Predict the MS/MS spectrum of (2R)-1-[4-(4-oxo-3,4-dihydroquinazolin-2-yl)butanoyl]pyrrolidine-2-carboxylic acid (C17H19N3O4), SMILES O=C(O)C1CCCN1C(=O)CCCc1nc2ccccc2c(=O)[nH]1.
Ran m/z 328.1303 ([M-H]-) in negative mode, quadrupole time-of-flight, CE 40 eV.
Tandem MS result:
159.056 100 C9H7N2O-
213.067 40 C12H9N2O2-
114.056 38 C5H8NO2-
171.057 18 C10H7N2O-
185.072 9 C11H9N2O-
